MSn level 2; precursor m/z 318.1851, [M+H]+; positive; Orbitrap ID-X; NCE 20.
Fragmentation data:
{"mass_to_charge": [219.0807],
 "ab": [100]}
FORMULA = C22H23NO
CLASS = Indanes / Indanones
GROUPS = ketone; secondary amine; benzene ring
SMILES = O=C1C(=Cc2ccccc2)C(NC2CCCCC2)c2ccccc21
NAME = (E/Z)-BCI
